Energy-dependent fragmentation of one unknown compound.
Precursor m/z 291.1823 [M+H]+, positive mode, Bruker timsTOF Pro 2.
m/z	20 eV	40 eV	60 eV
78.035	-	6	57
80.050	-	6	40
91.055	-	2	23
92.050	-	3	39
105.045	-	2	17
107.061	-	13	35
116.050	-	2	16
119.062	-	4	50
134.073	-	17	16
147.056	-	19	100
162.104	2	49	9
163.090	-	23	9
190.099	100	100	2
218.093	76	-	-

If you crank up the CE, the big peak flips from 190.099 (C10H12N3O+) to 147.056 (C8H7N2O+).
formula	C15H22N4O2
smiles	CCc1nn(CC(=O)N(CC)CC)c(=O)c(C#N)c1CC
